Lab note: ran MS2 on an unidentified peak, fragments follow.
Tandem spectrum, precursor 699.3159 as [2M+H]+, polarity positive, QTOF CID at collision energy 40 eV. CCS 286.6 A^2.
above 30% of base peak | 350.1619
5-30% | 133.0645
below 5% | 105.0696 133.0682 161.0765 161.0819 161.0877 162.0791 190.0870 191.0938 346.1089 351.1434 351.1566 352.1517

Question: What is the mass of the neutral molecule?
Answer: 349.1539
Question: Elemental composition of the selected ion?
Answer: C38H39N10O4+
Question: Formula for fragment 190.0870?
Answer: C11H12NO2+
Question: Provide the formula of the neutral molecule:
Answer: C19H19N5O2
Question: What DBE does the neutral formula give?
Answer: 13
Question: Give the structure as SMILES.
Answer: Cc1cc(C)cc(C(=O)NCC(=O)Nc2cccc(-n3cnnc3)c2)c1
